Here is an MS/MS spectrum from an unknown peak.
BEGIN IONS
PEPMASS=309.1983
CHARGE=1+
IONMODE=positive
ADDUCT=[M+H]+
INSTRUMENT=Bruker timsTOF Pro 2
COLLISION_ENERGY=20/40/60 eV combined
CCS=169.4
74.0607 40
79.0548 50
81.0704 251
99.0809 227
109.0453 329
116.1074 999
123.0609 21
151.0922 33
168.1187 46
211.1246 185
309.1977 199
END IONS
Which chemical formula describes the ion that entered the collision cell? C17H26FN2O2+
Deduce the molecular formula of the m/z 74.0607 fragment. C3H8NO+
Lost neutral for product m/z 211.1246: C6H10O
Any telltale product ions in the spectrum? 109.0453 = fluorobenzyl
Empirical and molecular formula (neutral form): C17H25FN2O2
Suggested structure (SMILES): CC1CC(NC(=O)NCC(C)(C)c2cccc(F)c2)CCO1
Which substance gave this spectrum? 1-[2-(3-fluorophenyl)-2-methylpropyl]-3-(2-methyloxan-4-yl)urea
